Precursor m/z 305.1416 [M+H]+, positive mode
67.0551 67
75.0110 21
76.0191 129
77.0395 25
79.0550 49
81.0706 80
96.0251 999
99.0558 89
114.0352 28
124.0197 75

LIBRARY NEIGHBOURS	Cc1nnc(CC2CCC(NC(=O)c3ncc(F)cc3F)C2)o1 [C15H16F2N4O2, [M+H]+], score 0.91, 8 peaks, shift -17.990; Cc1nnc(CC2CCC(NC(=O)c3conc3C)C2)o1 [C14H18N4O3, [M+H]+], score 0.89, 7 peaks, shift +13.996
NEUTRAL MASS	304.1336
FORMULA	C15H17FN4O2
FRAGMENTS	124.0197 C6H3FNO+; 99.0558 C4H7N2O+; 96.0251 C5H3FN+; 81.0706 C6H9+; 67.0551 C5H7+
GROUPS	amide, pyridine, aryl fluoride
SMILES	Cc1nnc(CC2CCC(NC(=O)c3ncccc3F)C2)o1
INSTRUMENT	Bruker timsTOF Pro 2
COLLISION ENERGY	60 eV
